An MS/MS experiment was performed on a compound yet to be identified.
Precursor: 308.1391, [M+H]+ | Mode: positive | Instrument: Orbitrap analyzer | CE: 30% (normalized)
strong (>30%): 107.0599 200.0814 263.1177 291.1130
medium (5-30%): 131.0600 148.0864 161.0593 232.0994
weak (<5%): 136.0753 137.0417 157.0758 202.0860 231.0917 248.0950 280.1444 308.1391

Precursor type [M+H]+; M(neutral) = 308.1391 - 1.0073 = 307.1318 Da.
Of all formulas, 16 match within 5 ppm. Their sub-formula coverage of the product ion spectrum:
C8H15F2N9O2 +0.5 ppm, 96%
C18H17N3O2 -0.8 ppm, 99%
C9H19FN7O2P -1.2 ppm, 96%
C10H21N5O4S +1.3 ppm, 86%
C10H19ClFN7O -1.8 ppm, 89%
Note: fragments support C18H17N3O2 best. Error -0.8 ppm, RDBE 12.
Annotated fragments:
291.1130 C18H15N2O2+, loss of ammonia (H3N)
263.1177 C17H15N2O+, loss of formamide (or NH3 + CO) (CH3NO)
248.0950 C16H12N2O+, loss of C2H6NO
232.0994 C16H12N2+, loss of C2H6NO2
231.0917 C16H11N2+, loss of C2H7NO2
200.0814 C11H10N3O+, loss of C7H8O
148.0864 C8H10N3+, loss of C10H8O2
131.0600 C8H7N2+, loss of C10H11NO2
107.0599 C6H7N2+, loss of C12H11NO2
Fragmentation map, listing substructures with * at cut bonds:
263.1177 *CC1=C(*)C(c2ccc(OC)cc2)Nc2ccccc2N1
248.0950 *C1=C(*)C(c2ccc(OC)cc2)Nc2ccccc2N1
200.0814 *C1Nc2ccccc2NC2=C1C(=O)NC2
107.0599 *Nc1ccccc1N*
Conclusion: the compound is COc1ccc(C2Nc3ccccc3NC3=C2C(=O)NC3)cc1, formula C18H17N3O2.
So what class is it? Organoheterocyclic compounds / Benzodiazepines
